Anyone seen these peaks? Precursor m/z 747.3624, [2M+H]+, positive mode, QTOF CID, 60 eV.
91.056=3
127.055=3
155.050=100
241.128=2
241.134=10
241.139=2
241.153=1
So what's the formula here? C23H23N3O2. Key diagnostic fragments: 91.056 = benzyl/tropylium. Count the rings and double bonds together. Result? 14. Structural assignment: O=C(NCc1ccccc1)N1CCN(C(=O)c2ccc3ccccc3c2)CC1. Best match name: N-benzyl-4-(naphthalene-2-carbonyl)piperazine-1-carboxamide.
